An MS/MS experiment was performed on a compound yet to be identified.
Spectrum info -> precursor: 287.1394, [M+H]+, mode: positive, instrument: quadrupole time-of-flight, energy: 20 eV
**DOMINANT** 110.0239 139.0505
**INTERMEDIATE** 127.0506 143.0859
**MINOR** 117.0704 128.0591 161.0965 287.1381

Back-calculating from [M+H]+, 287.1394 - 1.0073 yields a neutral mass of 286.1321 Da.
10 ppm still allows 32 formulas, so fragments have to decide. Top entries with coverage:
C16H18N2O3 +1.3 ppm, 99%
C13H19FN2O4 -2.7 ppm, 90%
C10H19N6O2P +4.9 ppm, 99%
C9H15FN8O2 +6.7 ppm, 99%
Candidate C16H18N2O3 preferred (+1.3 ppm, RDBE 9); candidates such as C10H19N6O2P achieve the same coverage only with more heteroatom kinds.
Diagnostic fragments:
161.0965 C11H13O+, loss of C5H6N2O2
143.0859 C11H11+, loss of C5H8N2O3
139.0505 C6H7N2O2+, loss of C10H12O
127.0506 C5H7N2O2+, loss of C11H12O
110.0239 C5H4NO2+, loss of C11H15NO
Explained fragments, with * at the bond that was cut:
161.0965 *CC1CCOC1c1ccccc1
139.0505 *CNC(=O)c1ncoc1C
127.0506 *NC(=O)c1ncoc1C
110.0239 *C(=O)c1ncoc1C
Name: 5-methyl-N-{[(2R,3S)-2-phenyloxolan-3-yl]methyl}-1,3-oxazole-4-carboxamide; Formula: C16H18N2O3; SMILES: Cc1ocnc1C(=O)NCC1CCOC1c1ccccc1
Because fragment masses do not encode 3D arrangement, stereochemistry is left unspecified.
